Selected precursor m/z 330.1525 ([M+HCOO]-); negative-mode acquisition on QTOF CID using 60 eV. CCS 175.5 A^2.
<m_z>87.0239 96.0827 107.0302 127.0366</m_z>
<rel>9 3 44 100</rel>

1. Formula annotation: C15H21F2NO2
2. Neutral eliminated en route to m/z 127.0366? C9H17NO4
3. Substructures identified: amide, alcohol, benzene ring, aryl fluoride
4. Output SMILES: CC(C)(C)CC(CO)NC(=O)Cc1ccc(F)c(F)c1
